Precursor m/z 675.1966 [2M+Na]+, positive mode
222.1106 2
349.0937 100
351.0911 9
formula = C15H19ClN2O4
rdbe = 7
smiles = C1(C2CCN(C(=O)c3cc(Cl)c[nH]3)CC2)CCC(C(=O)O)O1
instrument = Bruker timsTOF Pro 2
collision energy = 20/40/60 eV combined
ccs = 227.7
